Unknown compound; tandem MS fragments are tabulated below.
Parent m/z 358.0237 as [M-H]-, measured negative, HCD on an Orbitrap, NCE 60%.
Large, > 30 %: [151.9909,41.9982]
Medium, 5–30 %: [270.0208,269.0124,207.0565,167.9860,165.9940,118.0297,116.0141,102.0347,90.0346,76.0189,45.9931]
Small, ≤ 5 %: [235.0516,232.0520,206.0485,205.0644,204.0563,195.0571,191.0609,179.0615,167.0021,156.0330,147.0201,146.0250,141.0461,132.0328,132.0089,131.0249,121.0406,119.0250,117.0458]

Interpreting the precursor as [M-H]- gives M = 358.0237 + 1.0073, i.e. 359.0310 Da.
Accurate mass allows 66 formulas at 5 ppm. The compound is C16H10ClN3O5 (+0.2 ppm, 13 rings plus double bonds).
My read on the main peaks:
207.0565 C13H7N2O-, loss of C3H2ClNO4
118.0297 C7H4NO-, loss of C9H5ClN2O4
116.0141 C7H2NO-, loss of C9H7ClN2O4
102.0347 C7H4N-, loss of C9H5ClN2O5
90.0346 C6H4N-, loss of C10H5ClN2O5
76.0189 C5H2N-, loss of C11H7ClN2O5
41.9982 CNO-, loss of C15H9ClN2O4; cyanate
Based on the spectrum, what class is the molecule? Organic acids and derivatives > Carboxylic acids and derivatives > Amino acids, peptides, and analogues
Best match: O=C1NC(=O)C(c2ccccc2[N+](=O)[O-])=C1Nc1ccc(O)c(Cl)c1 [C16H10ClN3O5]
